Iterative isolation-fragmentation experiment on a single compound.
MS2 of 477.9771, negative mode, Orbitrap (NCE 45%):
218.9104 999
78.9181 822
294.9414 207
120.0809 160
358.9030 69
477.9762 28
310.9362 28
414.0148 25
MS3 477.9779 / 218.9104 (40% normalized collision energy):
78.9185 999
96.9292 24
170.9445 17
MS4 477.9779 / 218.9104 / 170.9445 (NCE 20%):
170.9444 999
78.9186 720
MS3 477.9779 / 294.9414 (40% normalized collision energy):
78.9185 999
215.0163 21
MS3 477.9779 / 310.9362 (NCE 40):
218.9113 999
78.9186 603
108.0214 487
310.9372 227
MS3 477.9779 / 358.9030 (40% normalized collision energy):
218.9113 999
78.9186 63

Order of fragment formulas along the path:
C20H17BrNO4S2-, minus C14H13NO2S gives C6H4BrO2S-, minus OS gives C6H4BrO-
adduct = [M-H]-
formula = C20H18BrNO4S2
smiles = Cc1ccc(NS(=O)(=O)c2cccc(S(=O)(=O)c3ccc(Br)cc3)c2)c(C)c1
